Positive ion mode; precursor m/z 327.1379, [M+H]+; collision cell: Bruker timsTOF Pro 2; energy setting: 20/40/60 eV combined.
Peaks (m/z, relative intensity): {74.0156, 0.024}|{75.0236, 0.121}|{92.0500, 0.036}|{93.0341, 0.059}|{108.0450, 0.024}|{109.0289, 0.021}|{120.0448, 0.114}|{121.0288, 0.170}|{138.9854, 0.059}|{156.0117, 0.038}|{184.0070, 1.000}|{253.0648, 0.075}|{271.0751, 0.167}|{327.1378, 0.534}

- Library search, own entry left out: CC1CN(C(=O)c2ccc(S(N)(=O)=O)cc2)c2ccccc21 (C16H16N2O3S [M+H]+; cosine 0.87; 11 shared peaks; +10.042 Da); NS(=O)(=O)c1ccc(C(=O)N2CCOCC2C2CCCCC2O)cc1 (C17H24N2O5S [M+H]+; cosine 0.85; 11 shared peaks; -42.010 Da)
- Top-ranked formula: C15H22N2O4S
- Interpreted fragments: 271.0751 C11H15N2O4S+, 253.0648 C11H13N2O3S+, 184.0070 C7H6NO3S+, 156.0117 C6H6NO2S+, 138.9854 C6H3O2S+, 120.0448 C7H6NO+, 92.0500 C6H6N+, 75.0236 C6H3+
- Name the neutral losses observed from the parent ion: C4H8 (butene) to 271.0751
- Proposed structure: CC(C)COC1CCN(C(=O)c2ccc(S(N)(=O)=O)cc2)C1
